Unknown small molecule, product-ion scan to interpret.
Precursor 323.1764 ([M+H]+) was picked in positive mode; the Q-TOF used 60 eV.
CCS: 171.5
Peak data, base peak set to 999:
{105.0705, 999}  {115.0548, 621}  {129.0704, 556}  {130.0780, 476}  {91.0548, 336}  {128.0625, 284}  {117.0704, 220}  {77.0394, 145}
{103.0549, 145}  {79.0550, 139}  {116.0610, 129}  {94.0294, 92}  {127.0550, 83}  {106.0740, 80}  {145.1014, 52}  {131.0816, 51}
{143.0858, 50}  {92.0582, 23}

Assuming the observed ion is [M+H]+, M is 323.1764 - 1.0073 = 322.1691 Da.
Considering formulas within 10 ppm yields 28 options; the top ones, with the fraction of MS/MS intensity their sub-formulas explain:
C17H23FN2O3 -0.5 ppm, 97%
C20H22N2O2 +3.1 ppm, 97%
C17H26N2O2S -7.4 ppm, 97%
C13H19FN8O +7.9 ppm, 95%
Tied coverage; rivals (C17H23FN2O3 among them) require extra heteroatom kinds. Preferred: C20H22N2O2, +3.1 ppm, RDBE 11.
So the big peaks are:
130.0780 C10H10+, loss of C10H13N2O2
129.0704 C10H9+, loss of C10H14N2O2
128.0625 C10H8+, loss of C10H15N2O2
117.0704 C9H9+, loss of C11H14N2O2
115.0548 C9H7+, loss of C11H16N2O2
105.0705 C8H9+, loss of C12H14N2O2
91.0548 C7H7+, loss of C13H16N2O2; benzyl/tropylium
Fragmentation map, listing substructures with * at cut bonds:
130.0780 *c1ccccc1C1CC(*)C1
129.0704 *c1ccccc1C1CC(*)C1
128.0625 *c1ccccc1C1CC(*)C1
105.0705 *C(*)c1ccccc1C
Hence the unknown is Cc1ccccc1C1CC(N(C(=O)c2ncccc2O)C2CC2)C1, corresponding to C20H22N2O2.
